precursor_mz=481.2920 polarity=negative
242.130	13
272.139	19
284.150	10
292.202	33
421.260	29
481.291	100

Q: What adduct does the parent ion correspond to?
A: [M-H]-
Q: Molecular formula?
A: C26H38N6O3
Q: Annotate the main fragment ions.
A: 421.260 C25H33N4O2-; 292.202 C16H26N3O2-; 272.139 C15H18N3O2-
Q: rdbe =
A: 11
Q: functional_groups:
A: amide, guanidine, benzene ring
Q: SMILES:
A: NC(=O)C(Cc1ccccc1)NC(=O)C(CCCN=C(N)N)NC(=O)C12CC3CC(CC(C3)C1)C2
Q: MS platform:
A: Orbitrap ID-X
Q: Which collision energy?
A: merged NCE 20/45/60
